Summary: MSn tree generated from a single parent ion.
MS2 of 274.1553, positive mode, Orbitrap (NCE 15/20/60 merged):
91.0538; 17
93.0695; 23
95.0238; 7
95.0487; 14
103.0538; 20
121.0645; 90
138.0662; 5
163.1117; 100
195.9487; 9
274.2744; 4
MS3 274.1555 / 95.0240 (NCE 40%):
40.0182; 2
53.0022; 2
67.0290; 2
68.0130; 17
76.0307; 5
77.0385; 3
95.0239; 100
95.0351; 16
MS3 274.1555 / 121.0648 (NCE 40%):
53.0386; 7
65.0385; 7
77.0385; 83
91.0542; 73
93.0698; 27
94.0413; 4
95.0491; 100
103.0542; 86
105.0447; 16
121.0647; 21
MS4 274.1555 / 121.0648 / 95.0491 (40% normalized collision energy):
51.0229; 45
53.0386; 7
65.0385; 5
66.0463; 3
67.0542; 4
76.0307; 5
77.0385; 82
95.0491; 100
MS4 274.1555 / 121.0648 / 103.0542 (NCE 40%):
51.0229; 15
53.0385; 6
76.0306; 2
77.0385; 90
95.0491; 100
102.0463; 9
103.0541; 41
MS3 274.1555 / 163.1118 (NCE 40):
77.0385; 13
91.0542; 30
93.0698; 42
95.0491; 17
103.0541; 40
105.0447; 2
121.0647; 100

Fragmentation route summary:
C15H20N3O2+, minus C11H17NO gives C4H3N2O+
C15H20N3O2+, minus C7H11N3O gives C8H9O+, minus C2H2 gives C6H7O+
C15H20N3O2+, minus C7H11N3O gives C8H9O+, minus H2O gives C8H7+
C15H20N3O2+, minus C4H5N3O gives C11H15O+
Q: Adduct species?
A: [M+H]+
Q: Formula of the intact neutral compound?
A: C15H19N3O2
Q: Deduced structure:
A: CC(C)Oc1ccc(C(C)NC(=O)c2cn[nH]c2)cc1
